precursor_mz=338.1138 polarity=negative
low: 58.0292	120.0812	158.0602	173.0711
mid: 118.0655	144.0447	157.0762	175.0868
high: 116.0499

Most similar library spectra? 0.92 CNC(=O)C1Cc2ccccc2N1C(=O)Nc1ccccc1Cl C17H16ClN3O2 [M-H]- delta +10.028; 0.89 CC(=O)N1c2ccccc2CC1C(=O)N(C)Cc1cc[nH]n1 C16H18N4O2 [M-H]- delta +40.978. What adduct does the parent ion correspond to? [M-H]-. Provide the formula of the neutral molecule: C18H17N3O4. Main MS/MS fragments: 175.0868 C10H11N2O-; 157.0762 C10H9N2-; 144.0447 C9H6NO-; 118.0655 C8H8N-; 116.0499 C8H6N-. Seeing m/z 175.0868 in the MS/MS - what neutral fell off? C8H5NO3. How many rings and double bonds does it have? 12. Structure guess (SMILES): CNC(=O)C1Cc2ccccc2N1C(=O)Nc1ccc2c(c1)OCO2. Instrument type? Orbitrap ID-X. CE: 60% (normalized).
